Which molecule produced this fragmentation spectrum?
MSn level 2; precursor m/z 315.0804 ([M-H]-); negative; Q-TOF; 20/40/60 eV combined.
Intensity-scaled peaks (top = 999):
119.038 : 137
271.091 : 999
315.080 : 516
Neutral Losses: CO2 (carbon dioxide) to 271.091
Formula: C16H16N2O3S
Smiles: C1CCC(NC(=O)c2ccc(C(=O)O)cc2)(c2nccs2)C1
